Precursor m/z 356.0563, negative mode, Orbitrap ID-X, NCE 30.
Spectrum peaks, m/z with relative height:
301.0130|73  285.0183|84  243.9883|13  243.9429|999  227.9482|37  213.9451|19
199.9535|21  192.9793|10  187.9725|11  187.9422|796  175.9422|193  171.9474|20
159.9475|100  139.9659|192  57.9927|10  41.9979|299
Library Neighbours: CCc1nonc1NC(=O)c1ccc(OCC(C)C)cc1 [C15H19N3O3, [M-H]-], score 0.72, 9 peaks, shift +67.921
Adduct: [M-H]-
Formula: C15H17Cl2N3O3
Fragments: 41.9979 CNO-
Diagnostic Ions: 41.9979 = cyanate
Groups: amide; benzene ring; aryl chloride
Smiles: CCCCOc1c(Cl)cc(C(=O)Nc2nonc2CC)cc1Cl
